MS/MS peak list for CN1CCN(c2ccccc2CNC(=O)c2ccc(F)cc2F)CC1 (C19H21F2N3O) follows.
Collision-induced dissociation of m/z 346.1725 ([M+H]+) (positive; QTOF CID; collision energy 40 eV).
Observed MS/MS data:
x=146.097 y=100 "C10H12N+",
x=141.015 y=74 "C7H3F2O+",
x=189.139 y=59,
x=174.116 y=46,
x=177.139 y=29,
x=118.066 y=27,
x=70.066 y=24 "C4H8N+",
x=131.074 y=16,
x=120.081 y=9,
x=91.055 y=7,
x=130.066 y=6 "C9H8N+",
x=98.085 y=6 "C5H10N2+"
Ion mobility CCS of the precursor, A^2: 177.8
